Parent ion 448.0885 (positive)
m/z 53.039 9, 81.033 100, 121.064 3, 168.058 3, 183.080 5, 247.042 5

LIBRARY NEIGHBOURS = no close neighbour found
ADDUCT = [M+H]+
FORMULA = C21H21NO6S2
FRAGMENTS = 183.080 C13H11O+, 81.033 C5H5O+, 53.039 C4H5+
SMILES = COc1ccc(-c2ccc(S(=O)(=O)N3CC(S(=O)(=O)Cc4ccco4)C3)cc2)cc1
INSTRUMENT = Orbitrap ID-X
COLLISION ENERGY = stepped or merged NCE 15/20/60
